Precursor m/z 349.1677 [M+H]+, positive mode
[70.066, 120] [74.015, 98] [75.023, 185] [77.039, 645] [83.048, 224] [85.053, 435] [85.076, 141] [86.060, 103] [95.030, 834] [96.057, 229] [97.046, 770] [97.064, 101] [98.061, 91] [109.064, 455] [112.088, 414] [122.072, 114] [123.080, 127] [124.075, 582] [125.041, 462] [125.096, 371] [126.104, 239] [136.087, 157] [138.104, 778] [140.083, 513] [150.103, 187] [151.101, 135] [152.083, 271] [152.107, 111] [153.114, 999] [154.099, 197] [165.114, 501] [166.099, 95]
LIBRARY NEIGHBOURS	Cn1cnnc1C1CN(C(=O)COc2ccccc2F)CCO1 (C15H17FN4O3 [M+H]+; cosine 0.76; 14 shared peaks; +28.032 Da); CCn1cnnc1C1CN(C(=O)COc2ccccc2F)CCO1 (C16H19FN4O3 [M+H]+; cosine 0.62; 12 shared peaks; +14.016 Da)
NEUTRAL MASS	348.1598
CANDIDATE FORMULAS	C17H21FN4O3 (+1.9 ppm), C15H26FN2O4P (-2.9 ppm), C16H26ClFN2O3 (-3.4 ppm), C12H27F2N2O5P (-6.2 ppm); 59 CHNOPSFCl formulas within 10 ppm
FORMULA	C17H21FN4O3
FRAGMENTS	97.046 C6H6F+; 95.030 C6H4F+; 77.039 C6H5+
NAME	2-(2-fluorophenoxy)-1-[2-(3-propyl-1H-1,2,4-triazol-5-yl)morpholin-4-yl]ethan-1-one
SMILES	CCCc1n[nH]c(C2CN(C(=O)COc3ccccc3F)CCO2)n1
INSTRUMENT	Bruker timsTOF Pro 2
COLLISION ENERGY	60 eV
CCS	176.2
